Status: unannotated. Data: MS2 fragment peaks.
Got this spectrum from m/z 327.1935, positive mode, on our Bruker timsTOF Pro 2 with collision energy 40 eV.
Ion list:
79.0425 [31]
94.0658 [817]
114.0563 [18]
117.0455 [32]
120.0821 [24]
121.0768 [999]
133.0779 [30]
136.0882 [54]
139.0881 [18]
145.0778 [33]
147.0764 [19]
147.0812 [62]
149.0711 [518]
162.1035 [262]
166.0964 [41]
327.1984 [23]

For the [M+H]+ case the neutral comes to 327.1935 - 1.0073 = 326.1862 Da.
Even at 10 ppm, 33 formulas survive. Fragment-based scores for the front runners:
C14H23FN6O2 -1.3 ppm, 100%
C17H22N6O +2.2 ppm, 99%
C14H26N6OS -8.1 ppm, 99%
Candidate C17H22N6O preferred (+2.2 ppm, RDBE 10); candidates such as C14H23FN6O2 achieve the same coverage only with more heteroatom kinds.
Explained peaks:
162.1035 C9H12N3+, loss of C8H11N3O
149.0711 C8H9N2O+, loss of C9H14N4
145.0778 C9H9N2+, loss of C8H14N4O
136.0882 C7H10N3+, loss of C10H13N3O
121.0768 C7H9N2+, loss of C10H14N4O
117.0455 C7H5N2+, loss of C10H18N4O
94.0658 C6H8N+, loss of C11H15N5O
The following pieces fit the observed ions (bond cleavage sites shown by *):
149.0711 *C(=O)c1ccnc(N(C)C)c1
121.0768 *c1ccnc(N(C)C)c1
Confirmed: c1(N)nccc(C2CCCN(C(=O)c3ccnc(N(C)C)c3)C2)n1 (C17H22N6O).
